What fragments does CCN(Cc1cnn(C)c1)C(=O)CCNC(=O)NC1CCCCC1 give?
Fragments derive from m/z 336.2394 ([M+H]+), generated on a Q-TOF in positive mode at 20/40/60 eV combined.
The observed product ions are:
mz,intensity,formula
95.061,100,C5H7N2+
211.156,25,C10H19N4O+
237.135,6,C11H17N4O2+
129.103,4,C6H13N2O+
155.082,3,C7H11N2O2+
100.113,2,C6H14N+
Collision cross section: 191.2
